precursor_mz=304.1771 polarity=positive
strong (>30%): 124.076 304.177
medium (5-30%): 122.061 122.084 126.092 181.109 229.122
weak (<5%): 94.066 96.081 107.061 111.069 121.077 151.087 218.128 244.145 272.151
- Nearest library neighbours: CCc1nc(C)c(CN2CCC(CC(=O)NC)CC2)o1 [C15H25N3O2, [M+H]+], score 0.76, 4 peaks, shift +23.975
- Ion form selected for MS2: [M+H]+
- From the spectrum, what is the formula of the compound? C15H21N5O2
- What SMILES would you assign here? COc1cncc(CN2CC(OC)C(c3cn(C)nn3)C2)c1
- MS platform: Bruker timsTOF Pro 2
- CE: 20 eV
- Collision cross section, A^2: 174.8
